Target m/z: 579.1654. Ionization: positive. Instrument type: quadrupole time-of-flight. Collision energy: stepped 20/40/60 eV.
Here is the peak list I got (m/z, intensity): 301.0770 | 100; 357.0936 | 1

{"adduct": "[2M+Na]+", "neutral_mass": "278.0878", "formula": "C11H13F3N2O3", "fragments": "301.0770 C11H13F3N2NaO3+"}
